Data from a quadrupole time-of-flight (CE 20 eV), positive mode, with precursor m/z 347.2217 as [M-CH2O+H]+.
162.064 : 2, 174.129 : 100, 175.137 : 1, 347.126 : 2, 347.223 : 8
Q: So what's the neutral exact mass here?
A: 376.2263
Q: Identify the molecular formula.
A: C23H28N4O
Q: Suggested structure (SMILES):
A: CC(C(=O)Nc1cccc(C#N)c1)N(C)Cc1ccccc1N1CCCCC1
